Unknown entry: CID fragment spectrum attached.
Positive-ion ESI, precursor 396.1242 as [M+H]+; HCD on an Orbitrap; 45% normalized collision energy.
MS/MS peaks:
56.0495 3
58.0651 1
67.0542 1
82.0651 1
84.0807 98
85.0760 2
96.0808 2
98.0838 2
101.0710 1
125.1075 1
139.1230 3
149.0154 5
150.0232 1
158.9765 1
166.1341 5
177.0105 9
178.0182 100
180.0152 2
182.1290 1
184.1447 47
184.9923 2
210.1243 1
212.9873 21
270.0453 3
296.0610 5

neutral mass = 395.1167
precursor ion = C19H24Cl2N3O2+
fragments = 212.9873 C10H7Cl2O+, 184.1447 C9H18N3O+, 84.0807 C5H10N+
diagnostic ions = 84.0807 = tetrahydropyridinium (piperidine type)
formula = C19H23Cl2N3O2
rdbe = 9
groups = amide, lactam, secondary amine, benzene ring, piperidine, piperazine, aryl chloride
smiles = O=C(C1CC1c1ccc(Cl)cc1Cl)N1CCCC(N2CCNCC2=O)C1
